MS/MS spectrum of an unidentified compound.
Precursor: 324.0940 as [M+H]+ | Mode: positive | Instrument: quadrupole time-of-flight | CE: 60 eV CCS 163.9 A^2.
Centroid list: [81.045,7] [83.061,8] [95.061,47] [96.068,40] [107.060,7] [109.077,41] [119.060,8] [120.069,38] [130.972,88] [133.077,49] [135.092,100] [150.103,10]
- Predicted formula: C15H18ClN3OS
- Annotation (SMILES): Cc1cn2c(n1)CCC(NC(=O)CCc1cc(Cl)cs1)C2
- Name: 3-(4-chlorothiophen-2-yl)-N-{2-methyl-5H,6H,7H,8H-imidazo[1,2-a]pyridin-6-yl}propanamide
